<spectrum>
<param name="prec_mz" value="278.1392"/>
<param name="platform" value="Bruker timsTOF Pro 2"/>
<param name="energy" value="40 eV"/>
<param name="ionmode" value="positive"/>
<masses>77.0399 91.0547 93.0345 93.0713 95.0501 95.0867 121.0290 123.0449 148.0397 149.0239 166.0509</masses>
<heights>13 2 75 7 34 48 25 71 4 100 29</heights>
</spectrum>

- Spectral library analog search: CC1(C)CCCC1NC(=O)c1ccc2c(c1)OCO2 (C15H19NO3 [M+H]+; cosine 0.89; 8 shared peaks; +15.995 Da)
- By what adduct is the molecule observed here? [M+H]+
- Formula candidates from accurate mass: C8H19N7O2S (-0.6 ppm), C15H19NO4 (+1.9 ppm), C13H21F2NOS (+2.6 ppm), C9H20N5O3P (+5.6 ppm), C13H16FN5O (-7.1 ppm); 15 CHNOPSFCl formulas within 10 ppm
- Identify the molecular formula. C15H19NO4
- Candidate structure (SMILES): O=C(NC1CCC(CO)CC1)c1ccc2c(c1)OCO2
